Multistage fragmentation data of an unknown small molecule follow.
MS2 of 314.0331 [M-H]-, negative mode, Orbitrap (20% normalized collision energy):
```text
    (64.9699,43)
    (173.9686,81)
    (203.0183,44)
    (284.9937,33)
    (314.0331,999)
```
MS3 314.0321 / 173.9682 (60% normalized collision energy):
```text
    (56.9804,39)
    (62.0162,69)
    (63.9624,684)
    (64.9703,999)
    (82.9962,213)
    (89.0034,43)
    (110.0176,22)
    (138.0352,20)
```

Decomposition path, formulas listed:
C13H13FNO3S2-, minus C8H9FO gives C5H4NO2S2-
Q: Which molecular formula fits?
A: C13H14FNO3S2
Q: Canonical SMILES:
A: CCOc1ccc(S(=O)(=O)NCc2ccsc2)cc1F
